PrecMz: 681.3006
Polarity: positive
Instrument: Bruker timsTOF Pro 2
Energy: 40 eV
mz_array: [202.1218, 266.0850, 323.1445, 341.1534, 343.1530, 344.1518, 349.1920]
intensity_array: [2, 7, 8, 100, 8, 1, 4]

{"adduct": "[2M+H]+", "formula": "C16H24N2O4S", "fragments": "266.0850 C13H16NO3S+", "groups": "amide, alcohol, sulfonamide, benzene ring", "smiles": "CC(O)CNS(=O)(=O)c1ccc(C(=O)N2CCCCCC2)cc1"}
